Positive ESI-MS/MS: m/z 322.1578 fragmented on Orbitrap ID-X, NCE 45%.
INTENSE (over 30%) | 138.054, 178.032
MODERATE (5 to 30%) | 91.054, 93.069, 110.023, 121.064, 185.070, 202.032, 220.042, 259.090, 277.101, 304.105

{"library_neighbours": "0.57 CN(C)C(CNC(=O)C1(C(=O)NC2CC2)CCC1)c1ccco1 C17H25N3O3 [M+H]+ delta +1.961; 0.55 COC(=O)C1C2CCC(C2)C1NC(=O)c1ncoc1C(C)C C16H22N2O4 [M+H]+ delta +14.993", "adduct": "[M+H]+", "formula": "C16H23N3O2S", "precursor_ion": "C16H24N3O2S+", "fragments": "220.042 C11H10NO2S+, 178.032 C9H8NOS+, 138.054 C7H8NO2+", "smiles": "C1(=O)Nc2cc(C)ccc2SC1CC(=O)NCCCN(C)C", "name": "N-[3-(dimethylamino)propyl]-2-(6-methyl-3-oxo-3,4-dihydro-2H-1,4-benzothiazin-2-yl)acetamide"}
